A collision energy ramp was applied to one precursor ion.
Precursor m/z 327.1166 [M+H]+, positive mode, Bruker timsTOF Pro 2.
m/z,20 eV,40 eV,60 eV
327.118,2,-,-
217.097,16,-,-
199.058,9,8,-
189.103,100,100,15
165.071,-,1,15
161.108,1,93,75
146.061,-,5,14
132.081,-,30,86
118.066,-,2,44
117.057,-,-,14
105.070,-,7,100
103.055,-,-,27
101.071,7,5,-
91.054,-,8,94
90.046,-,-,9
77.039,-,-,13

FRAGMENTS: 217.097 C12H13N2O2+; 189.103 C11H13N2O+; 161.108 C10H13N2+; 146.061 C9H8NO+; 132.081 C9H10N+; 118.066 C8H8N+; 117.057 C8H7N+; 103.055 C8H7+
FORMULA: C18H18N2O2S
NAME: 4-[2-phenyl-2-(phenylsulfanyl)acetyl]piperazin-2-one
SMILES: O=C1CN(C(=O)C(Sc2ccccc2)c2ccccc2)CCN1
